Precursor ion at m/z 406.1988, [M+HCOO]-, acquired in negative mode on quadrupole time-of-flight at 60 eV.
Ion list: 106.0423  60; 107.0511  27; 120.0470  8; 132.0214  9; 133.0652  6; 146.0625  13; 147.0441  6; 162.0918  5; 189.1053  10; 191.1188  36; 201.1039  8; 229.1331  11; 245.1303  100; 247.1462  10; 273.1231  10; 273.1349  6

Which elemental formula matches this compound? C19H27N3O4. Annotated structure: N1(Cc2cccc(O)c2)CCN(C(=O)CCC(=O)N2CCOCC2)CC1.
